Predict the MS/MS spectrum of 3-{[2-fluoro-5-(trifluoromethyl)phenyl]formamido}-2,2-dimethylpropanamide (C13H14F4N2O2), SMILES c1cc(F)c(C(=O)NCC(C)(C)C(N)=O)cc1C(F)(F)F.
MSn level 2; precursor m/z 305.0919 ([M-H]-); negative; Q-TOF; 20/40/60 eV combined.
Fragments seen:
> 30 %: 141.0673 [C6H9N2O2-] 143.0117 [C7H2F3-] 163.0194 305.0927 [C13H13F4N2O2-]
5–30 %: 92.9962 163.0082
≤ 5 %: 117.0682
